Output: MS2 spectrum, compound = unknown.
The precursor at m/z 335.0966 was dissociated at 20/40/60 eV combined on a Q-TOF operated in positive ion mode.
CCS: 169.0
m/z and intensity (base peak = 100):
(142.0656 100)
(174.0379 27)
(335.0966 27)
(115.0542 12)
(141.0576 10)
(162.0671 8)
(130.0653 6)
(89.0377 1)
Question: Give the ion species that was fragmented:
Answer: [M+H]+
Question: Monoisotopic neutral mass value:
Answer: 334.0888
Question: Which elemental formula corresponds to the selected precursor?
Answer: C18H15N4OS+
Question: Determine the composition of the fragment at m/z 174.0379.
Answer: C10H8NS+
Question: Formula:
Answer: C18H14N4OS
Question: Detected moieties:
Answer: phenol, thioether, benzene ring, pyridine
Question: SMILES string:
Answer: Oc1ccccc1-c1nnc(SCc2ccc3ncccc3c2)[nH]1
